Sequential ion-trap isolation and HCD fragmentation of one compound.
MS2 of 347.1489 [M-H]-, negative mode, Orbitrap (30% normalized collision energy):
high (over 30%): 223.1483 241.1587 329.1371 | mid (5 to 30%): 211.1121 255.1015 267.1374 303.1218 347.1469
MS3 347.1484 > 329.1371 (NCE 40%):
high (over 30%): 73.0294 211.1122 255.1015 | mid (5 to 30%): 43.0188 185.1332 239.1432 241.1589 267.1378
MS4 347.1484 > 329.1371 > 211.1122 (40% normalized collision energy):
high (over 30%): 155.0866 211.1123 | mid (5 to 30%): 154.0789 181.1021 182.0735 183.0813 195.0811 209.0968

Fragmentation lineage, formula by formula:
C19H23O6- -(H2O)-> C19H21O5- -(C4H6O4)-> C15H15O-
1. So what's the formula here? C19H24O6
2. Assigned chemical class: Lipids and lipid-like molecules > Prenol lipids > Diterpenoids
3. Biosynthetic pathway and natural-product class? Terpenoids; Diterpenoids; Gibberellins
4. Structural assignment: C=C1CC23CC1CCC2C12OC(=O)C(C)(C(O)CC1O)C2C3C(=O)O
5. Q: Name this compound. Gibberellin A54
6. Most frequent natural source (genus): Gibberella
